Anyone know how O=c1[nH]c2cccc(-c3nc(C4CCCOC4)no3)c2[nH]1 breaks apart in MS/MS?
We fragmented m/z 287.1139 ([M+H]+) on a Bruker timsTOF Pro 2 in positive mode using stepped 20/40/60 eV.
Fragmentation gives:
+++ [> 30 %] | 105.0449 [C6H5N2+], 127.0870 [C6H11N2O+], 161.0351, 287.1144 [C14H15N4O3+]
++ [5–30 %] | 78.0337, 133.0399 [C7H5N2O+]
+ [≤ 5 %] | 106.0292 [C6H4NO+], 110.0602, 203.0569 [C9H7N4O2+]
